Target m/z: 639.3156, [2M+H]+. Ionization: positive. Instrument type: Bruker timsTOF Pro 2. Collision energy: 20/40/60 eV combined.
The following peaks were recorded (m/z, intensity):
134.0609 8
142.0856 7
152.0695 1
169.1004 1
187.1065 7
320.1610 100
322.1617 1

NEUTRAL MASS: 319.1532
FORMULA: C16H21N3O4
GROUPS: carboxylic acid, amide, lactam, pyridine
SMILES: C1CCC(NC(=O)Cc2ccc(C)nc2)C(=O)N(CC(=O)O)C1
